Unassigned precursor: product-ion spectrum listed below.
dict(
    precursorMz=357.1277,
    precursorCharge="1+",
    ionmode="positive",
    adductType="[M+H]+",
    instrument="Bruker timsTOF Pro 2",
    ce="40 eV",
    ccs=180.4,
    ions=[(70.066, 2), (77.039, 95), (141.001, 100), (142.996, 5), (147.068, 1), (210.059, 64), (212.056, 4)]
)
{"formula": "C19H20N2O3S", "smiles": "O=C(C1CCCN1S(=O)(=O)c1ccccc1)N1CCc2ccccc21"}
